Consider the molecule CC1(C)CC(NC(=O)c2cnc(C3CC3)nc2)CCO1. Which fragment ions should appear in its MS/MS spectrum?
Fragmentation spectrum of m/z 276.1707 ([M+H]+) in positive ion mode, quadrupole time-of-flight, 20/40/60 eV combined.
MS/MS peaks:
68.0497|0.03 [C4H6N+] 70.0288|0.03 [C3H4NO+] 82.0286|0.05 [C4H4NO+] 97.0398|0.04 119.0609|0.05 [C7H7N2+] 121.0764|0.08 [C7H9N2+] 123.0560|0.04 137.0716|0.08 147.0561|0.06 [C8H7N2O+] 149.0717|0.13 [C8H9N2O+] 151.0872|0.06 164.0825|0.17 [C8H10N3O+] 190.0984|0.06 [C10H12N3O+] 202.0981|0.11 [C11H12N3O+] 220.1081|0.04 [C11H14N3O2+] 276.1714|1.00 [C15H22N3O2+]
CCS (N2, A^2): 176.7
